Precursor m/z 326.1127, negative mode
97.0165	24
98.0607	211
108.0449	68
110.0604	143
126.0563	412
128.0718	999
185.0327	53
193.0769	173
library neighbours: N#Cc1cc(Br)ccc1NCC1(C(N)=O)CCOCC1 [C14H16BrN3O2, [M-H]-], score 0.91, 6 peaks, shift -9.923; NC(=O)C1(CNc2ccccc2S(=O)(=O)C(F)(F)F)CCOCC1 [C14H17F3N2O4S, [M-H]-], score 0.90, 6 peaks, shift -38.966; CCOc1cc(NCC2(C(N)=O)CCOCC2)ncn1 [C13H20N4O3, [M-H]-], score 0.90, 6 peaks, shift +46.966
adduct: [M-H]-
candidate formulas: C10H22FN5O2S2 (+0.2 ppm), C15H16F3N3O2 (+1.6 ppm), C18H15F2N3O (+5.1 ppm), C12H20F3N3O2S (-8.7 ppm); 52 CHNOPSFCl formulas within 10 ppm
formula: C15H16F3N3O2
fragments: 193.0769 C13H9N2-, 128.0718 C6H10NO2-, 126.0563 C6H8NO2-, 110.0604 C6H8NO-, 98.0607 C5H8NO-
smiles: N#Cc1ccc(C(F)(F)F)c(NCC2(C(N)=O)CCOCC2)c1
instrument: Bruker timsTOF Pro 2
collision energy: 40 eV
ccs: 167.6
